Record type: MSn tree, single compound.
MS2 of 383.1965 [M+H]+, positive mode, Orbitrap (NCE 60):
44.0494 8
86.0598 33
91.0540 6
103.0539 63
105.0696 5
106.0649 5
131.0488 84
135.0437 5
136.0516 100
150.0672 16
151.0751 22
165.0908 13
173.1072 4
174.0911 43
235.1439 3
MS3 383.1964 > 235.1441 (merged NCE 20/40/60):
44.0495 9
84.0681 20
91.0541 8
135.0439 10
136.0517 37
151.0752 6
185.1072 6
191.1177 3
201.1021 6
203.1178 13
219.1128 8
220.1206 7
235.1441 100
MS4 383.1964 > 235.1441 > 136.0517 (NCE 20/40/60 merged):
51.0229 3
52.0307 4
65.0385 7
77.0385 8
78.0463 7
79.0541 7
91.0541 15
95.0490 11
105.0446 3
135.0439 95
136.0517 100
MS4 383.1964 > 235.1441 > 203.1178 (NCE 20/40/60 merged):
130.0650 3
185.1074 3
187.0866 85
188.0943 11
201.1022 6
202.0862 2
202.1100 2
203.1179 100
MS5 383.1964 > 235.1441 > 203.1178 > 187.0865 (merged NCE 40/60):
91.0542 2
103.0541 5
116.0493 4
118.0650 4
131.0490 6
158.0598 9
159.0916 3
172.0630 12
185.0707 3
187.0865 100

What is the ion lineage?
C22H27N2O4+ -(C9H8O2)-> C13H19N2O2+ -(C5H11N2)-> C8H8O2+
C22H27N2O4+ -(C9H8O2)-> C13H19N2O2+ -(CH4O)-> C12H15N2O+ -(CH4)-> C11H11N2O+
1. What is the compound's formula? C22H26N2O4
2. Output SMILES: COc1cccc(CCC(=O)N2CCNC(=O)CC2c2ccccc2)c1OC
